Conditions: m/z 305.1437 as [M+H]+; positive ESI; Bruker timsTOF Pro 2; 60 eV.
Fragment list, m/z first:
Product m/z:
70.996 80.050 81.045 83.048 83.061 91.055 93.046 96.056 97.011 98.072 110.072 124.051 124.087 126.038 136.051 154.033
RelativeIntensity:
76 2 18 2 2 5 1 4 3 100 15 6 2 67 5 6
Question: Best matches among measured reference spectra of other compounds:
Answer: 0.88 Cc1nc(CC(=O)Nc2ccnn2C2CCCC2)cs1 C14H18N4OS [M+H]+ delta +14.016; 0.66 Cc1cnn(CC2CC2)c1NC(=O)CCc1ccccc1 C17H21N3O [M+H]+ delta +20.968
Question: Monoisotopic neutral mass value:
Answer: 304.1358
Question: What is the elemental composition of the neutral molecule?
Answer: C15H20N4OS
Question: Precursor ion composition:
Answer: C15H21N4OS+
Question: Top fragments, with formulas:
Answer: 126.038 C6H8NS+, 98.072 C4H8N3+, 81.045 C4H5N2+
Question: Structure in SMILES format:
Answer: CCc1nc(CC(=O)Nc2c(C)cnn2CC2CC2)cs1
